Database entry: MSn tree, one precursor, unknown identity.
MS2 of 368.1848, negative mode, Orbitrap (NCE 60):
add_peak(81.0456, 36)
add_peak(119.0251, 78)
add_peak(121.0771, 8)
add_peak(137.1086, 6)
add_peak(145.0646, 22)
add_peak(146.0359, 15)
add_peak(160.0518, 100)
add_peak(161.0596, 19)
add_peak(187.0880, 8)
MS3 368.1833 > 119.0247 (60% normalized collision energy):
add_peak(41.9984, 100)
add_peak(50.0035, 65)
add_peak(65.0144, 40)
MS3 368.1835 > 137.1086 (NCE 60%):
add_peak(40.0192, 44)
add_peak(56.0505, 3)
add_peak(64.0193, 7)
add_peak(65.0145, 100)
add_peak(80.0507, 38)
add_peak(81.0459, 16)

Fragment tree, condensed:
C18H22N7O2- -(C10H9N5O2)-> C8H13N2-
ADDUCT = [M-H]-
FORMULA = C18H23N7O2
SMILES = COc1ccc(NC(=O)c2cnn(C(C)(C)C)c2C)cc1-n1nnnc1C
